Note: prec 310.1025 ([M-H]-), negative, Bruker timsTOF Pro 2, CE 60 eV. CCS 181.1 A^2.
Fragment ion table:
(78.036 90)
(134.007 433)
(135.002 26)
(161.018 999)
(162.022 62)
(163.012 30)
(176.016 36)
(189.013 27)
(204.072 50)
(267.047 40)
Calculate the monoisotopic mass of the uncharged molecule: 311.1092. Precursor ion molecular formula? C17H16N3OS-. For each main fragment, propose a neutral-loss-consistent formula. 267.047 C14H9N3OS-; 204.072 C11H12N2S-; 176.016 C9H6NOS-; 161.018 C8H5N2S-; 134.007 C7H4NS-; 78.036 C5H4N-. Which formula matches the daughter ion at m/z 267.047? C14H9N3OS-. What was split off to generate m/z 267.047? C3H7. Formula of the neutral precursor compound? C17H17N3OS. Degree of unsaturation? 11. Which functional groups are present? amide; benzene ring; pyridine; thiazole. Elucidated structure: CCCCc1ccc2nc(NC(=O)c3ccncc3)sc2c1.
